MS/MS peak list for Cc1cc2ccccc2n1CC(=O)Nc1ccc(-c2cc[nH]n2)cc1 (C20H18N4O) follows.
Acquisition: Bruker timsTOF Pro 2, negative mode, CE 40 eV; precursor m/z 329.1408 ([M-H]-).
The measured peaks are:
MZ & RA & Annotation \\
184.052 & 1.00 & C10H6N3O- \\
158.073 & 0.90 & C9H8N3- \\
130.065 & 0.33 & C9H8N- \\
170.061 & 0.30 & C11H8NO- \\
142.066 & 0.27 & C10H8N- \\
129.058 & 0.23 & C9H7N- \\
144.081 & 0.09 & C10H10N- \\
329.143 & 0.03 & C20H17N4O- \\
157.064 & 0.03 & C11H9O- \\
CCS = 188.2
